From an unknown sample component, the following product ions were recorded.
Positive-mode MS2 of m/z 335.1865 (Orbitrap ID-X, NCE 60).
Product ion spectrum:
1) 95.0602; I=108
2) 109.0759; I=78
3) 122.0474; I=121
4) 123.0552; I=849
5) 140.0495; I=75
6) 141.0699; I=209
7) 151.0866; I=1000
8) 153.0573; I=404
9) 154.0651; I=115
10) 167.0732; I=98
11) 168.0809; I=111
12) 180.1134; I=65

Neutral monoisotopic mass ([M+H]+): 335.1865 - 1.0073 = 334.1792 Da
At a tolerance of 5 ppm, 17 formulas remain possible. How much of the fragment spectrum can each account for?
C20H22N4O -0.4 ppm, 100%
C10H20F2N10O +0.8 ppm, 98%
C12H26N6O3S +1.5 ppm, 72%
C17H23FN4O2 -3.8 ppm, 100%
C13H19FN10 +4.2 ppm, 37%
Candidate C20H22N4O preferred (-0.4 ppm, RDBE 12); candidates such as C17H23FN4O2 achieve the same coverage only with more heteroatom kinds.
Interpretation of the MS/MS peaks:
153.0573 C11H7N+, loss of C9H16N3O
151.0866 C8H11N2O+, loss of C12H12N2
141.0699 C11H9+, loss of C9H14N4O
123.0552 C6H7N2O+, loss of C14H16N2
122.0474 C6H6N2O+, loss of C14H17N2
Explained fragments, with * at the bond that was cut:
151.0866 *C(=O)c1c(C)nn(CC)c1C
123.0552 *C(=O)c1c(C)nn(*)c1C
122.0474 *C(=O)c1c(C)nn(*)c1C
The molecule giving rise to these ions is c1cc(C#N)ccc1C1=CCN(C(=O)c2c(C)nn(CC)c2C)CC1 (C20H22N4O).
